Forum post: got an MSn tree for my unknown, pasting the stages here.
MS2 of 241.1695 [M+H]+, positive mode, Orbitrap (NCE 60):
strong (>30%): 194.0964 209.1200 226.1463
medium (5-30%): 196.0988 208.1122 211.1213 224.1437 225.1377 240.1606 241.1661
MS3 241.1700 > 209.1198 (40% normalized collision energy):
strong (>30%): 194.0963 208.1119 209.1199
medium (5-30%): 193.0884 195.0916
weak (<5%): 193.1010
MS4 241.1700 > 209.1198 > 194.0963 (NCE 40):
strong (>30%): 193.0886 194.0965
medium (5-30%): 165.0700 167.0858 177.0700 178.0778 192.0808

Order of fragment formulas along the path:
C16H21N2+ -(CH6N)-> C15H15N+ -(CH3)-> C14H12N+
1. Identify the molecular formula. C16H20N2
2. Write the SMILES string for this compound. Cc1cc(-c2cc(C)c(N)c(C)c2)cc(C)c1N
3. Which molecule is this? 3,3',5,5'-Tetramethylbenzidine
